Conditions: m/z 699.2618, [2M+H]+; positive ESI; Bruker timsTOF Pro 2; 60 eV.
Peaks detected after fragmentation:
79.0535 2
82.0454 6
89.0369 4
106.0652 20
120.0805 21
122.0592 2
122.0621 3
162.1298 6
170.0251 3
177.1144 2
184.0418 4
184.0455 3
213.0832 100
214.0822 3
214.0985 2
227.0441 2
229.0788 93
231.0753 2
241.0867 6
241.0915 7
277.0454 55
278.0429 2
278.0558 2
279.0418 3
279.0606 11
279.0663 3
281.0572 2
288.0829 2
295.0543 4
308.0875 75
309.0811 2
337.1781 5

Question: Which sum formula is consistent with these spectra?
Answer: C14H21F2N3O3S
Question: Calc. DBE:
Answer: 5
Question: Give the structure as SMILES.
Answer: O=C(NCc1ccc(S(=O)(=O)N(C)C(C)C)cc1)NCC(F)F
